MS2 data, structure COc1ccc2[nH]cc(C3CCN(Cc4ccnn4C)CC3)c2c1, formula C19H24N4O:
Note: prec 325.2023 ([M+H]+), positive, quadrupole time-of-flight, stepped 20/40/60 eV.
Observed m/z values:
{"mz_array": [84.0816, 95.0612, 148.0768, 160.0762, 174.0920, 178.1348, 229.1344, 230.1419, 242.1295, 325.2032],
 "intensity_array": [2, 100, 3, 3, 4, 6, 3, 3, 18, 74],
 "ion": ["C5H10N+", "C5H7N2+", "C9H10NO+", "C10H10NO+", "C11H12NO+", "C10H16N3+", "C14H17N2O+", "C14H18N2O+", "", "C19H25N4O+"]}
Collision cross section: 183.5
